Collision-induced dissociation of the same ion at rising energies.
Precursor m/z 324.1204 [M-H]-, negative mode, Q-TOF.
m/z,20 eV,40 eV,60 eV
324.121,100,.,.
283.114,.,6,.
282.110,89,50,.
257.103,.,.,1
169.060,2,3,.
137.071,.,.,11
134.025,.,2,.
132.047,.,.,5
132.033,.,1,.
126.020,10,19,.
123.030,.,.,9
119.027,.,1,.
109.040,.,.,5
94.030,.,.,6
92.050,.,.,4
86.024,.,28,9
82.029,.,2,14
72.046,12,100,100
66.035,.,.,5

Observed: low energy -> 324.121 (C14H18N3O6-) base peak; high energy -> 72.046 (C3H6NO-) base peak.
Question: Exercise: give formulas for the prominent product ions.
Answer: 282.110 C12H16N3O5-; 137.071 C7H9N2O-; 126.020 C5H4NO3-; 86.024 C3H4NO2-; 82.029 C4H4NO-; 72.046 C3H6NO-
Question: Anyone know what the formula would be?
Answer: C14H19N3O6
Question: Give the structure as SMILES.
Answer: CC(=O)N(CC(=O)O)CC1CN(C(=O)c2cc(C)no2)CCO1
